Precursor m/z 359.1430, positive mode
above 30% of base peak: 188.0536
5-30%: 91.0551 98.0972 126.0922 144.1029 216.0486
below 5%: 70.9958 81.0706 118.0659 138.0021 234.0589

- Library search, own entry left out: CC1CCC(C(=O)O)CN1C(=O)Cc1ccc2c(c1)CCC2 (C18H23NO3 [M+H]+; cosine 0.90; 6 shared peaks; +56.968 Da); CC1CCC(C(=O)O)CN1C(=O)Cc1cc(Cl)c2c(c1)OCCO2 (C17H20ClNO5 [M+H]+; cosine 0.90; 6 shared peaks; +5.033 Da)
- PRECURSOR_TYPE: [M+H]+
- Formula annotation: C19H22N2O3S
- Any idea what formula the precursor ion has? C19H23N2O3S+
- Any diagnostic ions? 91.0551 = benzyl/tropylium
- Ring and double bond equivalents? 10
- Can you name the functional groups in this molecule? carboxylic acid; amide; benzene ring; piperidine; thiazole
- Structure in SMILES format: c1(Cc2nc(CC(=O)N3CC(C(=O)O)CCC3C)cs2)ccccc1
- MS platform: Bruker timsTOF Pro 2
- CE: 40 eV
- CCS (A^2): 189.3
